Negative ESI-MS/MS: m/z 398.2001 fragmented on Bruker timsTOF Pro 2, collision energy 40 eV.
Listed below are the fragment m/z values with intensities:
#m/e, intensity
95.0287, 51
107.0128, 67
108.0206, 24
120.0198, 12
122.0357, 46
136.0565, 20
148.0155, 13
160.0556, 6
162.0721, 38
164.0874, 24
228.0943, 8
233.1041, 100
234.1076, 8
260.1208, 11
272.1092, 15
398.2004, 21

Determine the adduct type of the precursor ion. [M-H]-. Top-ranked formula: C21H26FN5O2. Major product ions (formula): 233.1041 C11H13N4O2-; 162.0721 C10H9FN-; 122.0357 C5H4N3O-; 108.0206 C4H2N3O-; 95.0287 C6H4F-. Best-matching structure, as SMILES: O=C(Cn1cc(NC(=O)N2CCCC2c2ccc(F)cc2)cn1)NC1CCCC1.
